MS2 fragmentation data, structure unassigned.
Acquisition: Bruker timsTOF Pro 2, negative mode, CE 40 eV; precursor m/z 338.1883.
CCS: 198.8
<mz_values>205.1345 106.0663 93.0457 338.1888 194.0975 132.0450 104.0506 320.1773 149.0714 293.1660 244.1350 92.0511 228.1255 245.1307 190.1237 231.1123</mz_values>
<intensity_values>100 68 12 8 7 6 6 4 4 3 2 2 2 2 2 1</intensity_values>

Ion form [M-H]-; neutral M computed as 338.1883 + 1.0073 = 339.1956.
How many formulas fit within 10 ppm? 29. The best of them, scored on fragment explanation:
C13H25N9S +0.6 ppm, 93%
C17H26FN3O3 -0.7 ppm, 96%
C11H27FN7O2P +2.3 ppm, 97%
C20H25N3O2 +2.7 ppm, 99%
C13H22FN9O +7.2 ppm, 96%
Result: C20H25N3O2 explains the most MS/MS signal at +2.7 ppm, RDBE 10.
Annotated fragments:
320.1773 C20H22N3O-, loss of water (H2O)
205.1345 C12H17N2O-, loss of C8H7NO
132.0450 C8H6NO-, loss of C12H18N2O
106.0663 C7H8N-, loss of C13H16N2O2
104.0506 C7H6N-, loss of C13H18N2O2
Everything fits N-(butan-2-yl)-3-methyl-4-[3-(pyridin-4-yl)propanamido]benzamide, C20H25N3O2, SMILES c1cc(C(=O)NC(C)CC)cc(C)c1NC(=O)CCc1ccncc1.
